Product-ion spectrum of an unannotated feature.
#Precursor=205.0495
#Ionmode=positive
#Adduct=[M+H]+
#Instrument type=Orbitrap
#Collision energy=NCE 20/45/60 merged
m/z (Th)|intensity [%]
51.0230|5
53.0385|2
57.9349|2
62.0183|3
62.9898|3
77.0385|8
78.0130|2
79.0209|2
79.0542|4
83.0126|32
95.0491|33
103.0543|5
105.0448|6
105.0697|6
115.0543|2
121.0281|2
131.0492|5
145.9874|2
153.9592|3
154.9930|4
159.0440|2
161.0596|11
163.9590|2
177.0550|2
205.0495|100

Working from [M+H]+: M = 205.0495 - 1.0073 = 204.0422 Da.
Accurate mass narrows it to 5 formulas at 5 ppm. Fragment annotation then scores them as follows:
C11H8O4 -0.2 ppm, 80%
C9H10F2OS +0.9 ppm, 50%
C6H9ClN4O2 +4.0 ppm, 62%
C5H9N4O3P +4.9 ppm, 71%
Note: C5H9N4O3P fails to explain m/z 177.0550, but C11H8O4 accounts for it as C10H9O3+.
Fragment-based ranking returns C11H8O4; error = -0.2 ppm, RDBE = 8.
Product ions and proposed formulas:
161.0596 C10H9O2+, loss of carbon dioxide (CO2)
131.0492 C9H7O+, loss of C2H2O3
103.0543 C8H7+, loss of C3H2O4
77.0385 C6H5+, loss of C5H4O4; phenyl
Formula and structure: C11H8O4; Cc1c(C(=O)O)oc2ccccc2c1=O
